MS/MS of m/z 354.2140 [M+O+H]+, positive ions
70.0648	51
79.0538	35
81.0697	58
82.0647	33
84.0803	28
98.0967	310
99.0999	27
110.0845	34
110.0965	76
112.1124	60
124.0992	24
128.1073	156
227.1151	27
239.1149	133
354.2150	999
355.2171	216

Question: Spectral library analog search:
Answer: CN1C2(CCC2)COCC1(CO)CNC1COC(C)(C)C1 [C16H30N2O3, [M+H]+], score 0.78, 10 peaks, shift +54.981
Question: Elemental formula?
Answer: C16H27N5O3
Question: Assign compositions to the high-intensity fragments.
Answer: 239.1149 C10H15N4O3+; 112.1124 C7H14N+; 110.0965 C7H12N+; 98.0967 C6H12N+; 81.0697 C6H9+
Question: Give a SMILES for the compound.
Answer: C1CCCN(C)C1CN1CCN(C(=O)Cn2nc(C)oc2=O)CC1
Question: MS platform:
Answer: Bruker timsTOF Pro 2
Question: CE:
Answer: stepped 20/40/60 eV
Question: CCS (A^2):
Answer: 181.6
